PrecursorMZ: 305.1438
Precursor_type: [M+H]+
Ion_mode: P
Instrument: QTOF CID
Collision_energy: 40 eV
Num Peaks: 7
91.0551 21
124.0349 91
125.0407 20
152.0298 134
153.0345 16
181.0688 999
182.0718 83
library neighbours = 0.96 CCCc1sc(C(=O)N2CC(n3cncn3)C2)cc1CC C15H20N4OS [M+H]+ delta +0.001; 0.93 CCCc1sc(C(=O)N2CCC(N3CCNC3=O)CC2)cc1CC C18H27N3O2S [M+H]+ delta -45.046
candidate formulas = C15H20N4OS (+2.4 ppm), C12H24N4OS2 (-8.6 ppm), C7H19ClF2N8O (+8.8 ppm), C8H21FN4O7 (-9.5 ppm); 32 CHNOPSFCl formulas within 10 ppm
formula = C15H20N4OS
precursor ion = C15H21N4OS+
fragments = 181.0688 C10H13OS+; 124.0349 C7H8S+
smiles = CCCc1sc(C(=O)NCc2nccc(N)n2)cc1CC
